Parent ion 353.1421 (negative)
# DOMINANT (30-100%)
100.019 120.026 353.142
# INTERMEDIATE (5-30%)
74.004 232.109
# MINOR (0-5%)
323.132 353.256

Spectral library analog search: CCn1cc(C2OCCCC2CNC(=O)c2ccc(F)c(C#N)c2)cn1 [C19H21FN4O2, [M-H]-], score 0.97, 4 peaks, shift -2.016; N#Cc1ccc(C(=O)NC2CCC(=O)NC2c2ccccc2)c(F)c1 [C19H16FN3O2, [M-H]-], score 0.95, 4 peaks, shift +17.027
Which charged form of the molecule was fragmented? [M-H]-
Exact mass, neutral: 354.1492
Formula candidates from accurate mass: C19H19FN4O2 (+0.5 ppm), C9H17F3N10O2 (+1.6 ppm), C16H25F3O3S (+4.9 ppm), C11H20F2N6O5 (+8.6 ppm); 66 CHNOPSFCl formulas within 10 ppm
What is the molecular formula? C19H19FN4O2
Report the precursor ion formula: C19H18FN4O2-
Structure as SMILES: N#Cc1cc(C(=O)NC2CCOC2c2cnn(CC3CC3)c2)ccc1F
Which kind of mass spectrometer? Bruker timsTOF Pro 2
Collision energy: 20/40/60 eV combined
Collision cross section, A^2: 188.7
